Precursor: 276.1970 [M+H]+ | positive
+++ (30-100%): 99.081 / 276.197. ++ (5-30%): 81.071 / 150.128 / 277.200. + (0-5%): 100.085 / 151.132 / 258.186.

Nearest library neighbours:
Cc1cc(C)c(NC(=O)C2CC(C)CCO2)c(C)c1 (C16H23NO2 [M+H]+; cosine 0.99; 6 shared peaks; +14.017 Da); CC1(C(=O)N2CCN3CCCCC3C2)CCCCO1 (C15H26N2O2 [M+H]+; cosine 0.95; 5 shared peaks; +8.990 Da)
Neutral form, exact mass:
275.1885
Formulas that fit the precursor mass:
C10H25N7S (+1.8 ppm), C17H25NO2 (+4.3 ppm), C10H22FN7O (+9.9 ppm); 7 CHNOPSFCl formulas within 10 ppm
Which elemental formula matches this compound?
C17H25NO2
Observed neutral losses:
H2O (water) to 258.186
Annotated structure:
CCc1cccc(CC)c1NC(=O)C1CC(C)CCO1
MS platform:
Bruker timsTOF Pro 2
Which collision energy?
20 eV
